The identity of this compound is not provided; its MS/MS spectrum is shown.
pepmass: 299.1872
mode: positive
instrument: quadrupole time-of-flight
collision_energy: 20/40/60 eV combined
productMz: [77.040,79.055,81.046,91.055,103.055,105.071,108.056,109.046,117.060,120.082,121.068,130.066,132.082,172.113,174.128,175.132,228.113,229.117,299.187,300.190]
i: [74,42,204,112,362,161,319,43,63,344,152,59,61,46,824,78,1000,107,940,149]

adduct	[M+H]+
neutral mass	298.1794
precursor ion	C17H23N4O+
fragments	228.113 C13H14N3O+; 174.128 C12H16N+; 120.082 C8H10N+; 108.056 C5H6N3+; 103.055 C8H7+
neutral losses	C4H9N (pyrrolidine) to 228.113
diagnostic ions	91.055 = benzyl/tropylium, 77.040 = phenyl
formula	C17H22N4O
rdbe	9
groups	amide, tertiary amine, benzene ring, pyrrolidine, pyrazole
smiles	O=C(Cc1ccn[nH]1)NC(CN1CCCC1)c1ccccc1
